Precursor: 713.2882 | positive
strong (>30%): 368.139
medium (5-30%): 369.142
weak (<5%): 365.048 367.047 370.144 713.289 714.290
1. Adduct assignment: [2M+Na]+
2. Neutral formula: C18H20FN3O3
3. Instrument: Bruker timsTOF Pro 2
4. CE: stepped 20/40/60 eV
5. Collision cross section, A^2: 249.2
